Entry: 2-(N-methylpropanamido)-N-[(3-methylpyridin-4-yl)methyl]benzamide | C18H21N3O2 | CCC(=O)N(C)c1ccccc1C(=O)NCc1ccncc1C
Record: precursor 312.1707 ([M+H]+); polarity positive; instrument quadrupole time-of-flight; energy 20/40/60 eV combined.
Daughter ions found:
DOMINANT: m/z 256.145 [C15H18N3O+]; 190.087 [C11H12NO2+]; 134.061 [C8H8NO+]
INTERMEDIATE: m/z 312.171 [C18H22N3O2+]; 123.092 [C7H11N2+]; 122.084 [C7H10N2+]; 116.050 [C8H6N+]; 106.065 [C7H8N+]; 91.054 [C7H7+]; 79.054 [C6H7+]; 77.039 [C6H5+]
MINOR: m/z 121.076 [C7H9N2+]
